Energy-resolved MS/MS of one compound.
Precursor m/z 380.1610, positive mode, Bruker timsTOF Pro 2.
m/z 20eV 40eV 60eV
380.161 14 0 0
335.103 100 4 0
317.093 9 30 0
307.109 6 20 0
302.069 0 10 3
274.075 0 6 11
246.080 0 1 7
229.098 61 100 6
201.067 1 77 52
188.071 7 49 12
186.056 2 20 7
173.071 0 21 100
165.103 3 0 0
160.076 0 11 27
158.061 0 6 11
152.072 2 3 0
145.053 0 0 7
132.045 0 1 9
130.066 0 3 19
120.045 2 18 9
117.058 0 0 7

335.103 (C19H15N2O4+) is most intense at low collision energy but is overtaken by 173.071 (C10H9N2O+) at high collision energy.
adduct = [M+H]+
fragments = 335.103 C19H15N2O4+; 317.093 C19H13N2O3+; 307.109 C18H15N2O3+; 274.075 C17H10N2O2+; 229.098 C13H13N2O2+; 201.067 C11H9N2O2+; 188.071 C11H10NO2+; 186.056 C11H8NO2+
formula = C21H21N3O4
smiles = N1(CC)C(=O)c2ccccc2N2C(=O)CCC12C(=O)Nc1cccc(OC)c1
name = 4-ethyl-N-(3-methoxyphenyl)-1,5-dioxo-1H,2H,3H,3aH,4H,5H-pyrrolo[1,2-a]quinazoline-3a-carboxamide
